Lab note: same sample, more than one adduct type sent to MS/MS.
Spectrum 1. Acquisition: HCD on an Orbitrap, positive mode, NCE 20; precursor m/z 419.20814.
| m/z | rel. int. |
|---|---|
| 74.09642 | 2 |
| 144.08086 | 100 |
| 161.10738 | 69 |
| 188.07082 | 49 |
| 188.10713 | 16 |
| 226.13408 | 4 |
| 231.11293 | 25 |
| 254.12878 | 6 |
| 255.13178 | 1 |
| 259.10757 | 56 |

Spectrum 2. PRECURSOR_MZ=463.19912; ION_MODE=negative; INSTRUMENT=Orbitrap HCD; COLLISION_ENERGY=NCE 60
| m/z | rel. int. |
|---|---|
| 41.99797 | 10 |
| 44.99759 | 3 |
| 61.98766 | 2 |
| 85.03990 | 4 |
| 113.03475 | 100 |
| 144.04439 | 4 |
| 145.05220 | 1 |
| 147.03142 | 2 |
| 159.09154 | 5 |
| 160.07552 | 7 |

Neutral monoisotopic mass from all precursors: 418.2009 from 419.20814 as [M+H]+, 418.2009 from 463.19912 as [M+HCOO]-.
What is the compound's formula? C24H26N4O3
Fragmentation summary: from the [M+H]+ precursor, 259.10757 C14H15N2O3+, 231.11293 C13H15N2O2+, 188.07082 C11H10NO2+, 161.10738 C10H13N2+, 144.08086 C10H10N+
Annotation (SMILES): COc1ccc2c(c1)cc(C(=O)NC(C)C(=O)NCCc1c[nH]c3ccccc13)n2C
